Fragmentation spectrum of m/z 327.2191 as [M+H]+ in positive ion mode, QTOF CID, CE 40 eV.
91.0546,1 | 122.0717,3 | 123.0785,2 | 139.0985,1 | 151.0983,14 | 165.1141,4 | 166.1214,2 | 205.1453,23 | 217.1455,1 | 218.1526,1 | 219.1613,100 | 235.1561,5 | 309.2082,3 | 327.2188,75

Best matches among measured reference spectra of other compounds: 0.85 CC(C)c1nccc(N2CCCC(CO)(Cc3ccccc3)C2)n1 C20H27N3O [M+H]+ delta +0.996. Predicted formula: C19H26N4O. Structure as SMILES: CN(C)c1nccc(N2CCC(CO)(Cc3ccccc3)CC2)n1.
